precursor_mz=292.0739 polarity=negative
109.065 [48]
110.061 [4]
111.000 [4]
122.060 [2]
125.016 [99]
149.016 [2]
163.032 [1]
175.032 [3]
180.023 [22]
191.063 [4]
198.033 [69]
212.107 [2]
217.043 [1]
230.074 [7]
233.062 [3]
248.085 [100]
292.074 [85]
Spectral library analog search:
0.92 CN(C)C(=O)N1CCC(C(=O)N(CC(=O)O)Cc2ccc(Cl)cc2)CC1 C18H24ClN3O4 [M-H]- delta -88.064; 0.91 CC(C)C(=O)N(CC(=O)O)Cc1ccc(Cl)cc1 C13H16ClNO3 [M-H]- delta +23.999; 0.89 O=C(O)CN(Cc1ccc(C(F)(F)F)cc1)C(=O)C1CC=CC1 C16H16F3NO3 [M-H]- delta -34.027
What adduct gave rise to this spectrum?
[M-H]-
Neutral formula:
C15H16ClNO3
Interpreted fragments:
248.085 C14H15ClNO-, 198.033 C9H9ClNO2-, 180.023 C9H7ClNO-, 125.016 C7H6Cl-, 109.065 C7H9O-
Neutral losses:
CO2 (carbon dioxide) to 248.085
Key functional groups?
carboxylic acid, amide, benzene ring, aryl chloride
Tentative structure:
O=C(O)CN(Cc1ccc(Cl)cc1)C(=O)C1CC=CC1
Which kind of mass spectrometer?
Bruker timsTOF Pro 2
Which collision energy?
20 eV
CCS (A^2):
184.2
